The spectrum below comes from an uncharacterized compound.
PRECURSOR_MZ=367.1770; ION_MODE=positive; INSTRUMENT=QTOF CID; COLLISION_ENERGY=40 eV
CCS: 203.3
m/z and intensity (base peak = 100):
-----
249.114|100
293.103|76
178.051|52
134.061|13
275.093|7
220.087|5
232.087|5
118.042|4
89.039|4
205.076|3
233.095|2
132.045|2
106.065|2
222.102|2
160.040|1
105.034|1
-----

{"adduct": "[M+H]+", "neutral_mass": "366.1692", "formula": "C20H22N4O3", "groups": "amide; carbamate; benzene ring; pyrazole", "smiles": "CC(C)(C)OC(=O)NCc1ccc(C(=O)Nc2cccc3cn[nH]c23)cc1"}
